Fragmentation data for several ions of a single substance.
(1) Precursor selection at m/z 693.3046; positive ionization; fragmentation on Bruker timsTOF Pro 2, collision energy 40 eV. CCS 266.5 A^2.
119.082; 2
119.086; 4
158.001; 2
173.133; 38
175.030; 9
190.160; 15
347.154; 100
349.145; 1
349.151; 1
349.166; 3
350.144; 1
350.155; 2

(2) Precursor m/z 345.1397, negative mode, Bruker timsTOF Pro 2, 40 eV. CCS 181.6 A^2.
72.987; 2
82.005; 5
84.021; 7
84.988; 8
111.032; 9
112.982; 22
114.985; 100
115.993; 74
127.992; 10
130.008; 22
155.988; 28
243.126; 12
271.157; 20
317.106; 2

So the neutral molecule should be 346.1487 from 693.3046 as [2M+H]+, 346.1470 from 345.1397 as [M-H]-.
formula: C17H22N4O2S
fragments: from the [M-H]- precursor, 155.988 C4H2N3O2S-; 130.008 C3H4N3OS-; 127.992 C3H2N3OS-; 115.993 C2H2N3OS-; 112.982 C3HN2OS-
smiles: Cc1ccc(C2(CNC(=O)CSc3n[nH]c(=O)[nH]3)CCC2)cc1C
